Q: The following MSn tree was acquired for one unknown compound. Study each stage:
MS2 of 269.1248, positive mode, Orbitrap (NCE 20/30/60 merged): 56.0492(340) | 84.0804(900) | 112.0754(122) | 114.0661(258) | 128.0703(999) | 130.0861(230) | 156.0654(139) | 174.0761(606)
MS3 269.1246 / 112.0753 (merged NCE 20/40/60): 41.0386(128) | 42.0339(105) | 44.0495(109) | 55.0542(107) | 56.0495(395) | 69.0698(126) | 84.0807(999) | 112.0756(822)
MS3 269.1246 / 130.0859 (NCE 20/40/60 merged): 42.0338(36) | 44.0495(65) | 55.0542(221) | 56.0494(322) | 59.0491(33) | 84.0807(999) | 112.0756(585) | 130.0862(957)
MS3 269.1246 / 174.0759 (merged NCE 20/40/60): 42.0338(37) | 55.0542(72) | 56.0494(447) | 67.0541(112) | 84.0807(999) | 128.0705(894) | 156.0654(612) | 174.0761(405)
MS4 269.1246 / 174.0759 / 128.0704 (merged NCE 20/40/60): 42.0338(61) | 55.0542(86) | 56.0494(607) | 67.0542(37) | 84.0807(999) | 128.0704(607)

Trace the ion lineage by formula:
C11H17N4O4+, minus C5H7N3O3 gives C6H10NO+
C11H17N4O4+, minus C5H5N3O2 gives C6H12NO2+
ADDUCT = [M+H]+
FORMULA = C11H16N4O4
SMILES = Cc1noc(CNC(=O)N2CCCC(C(=O)O)C2)n1
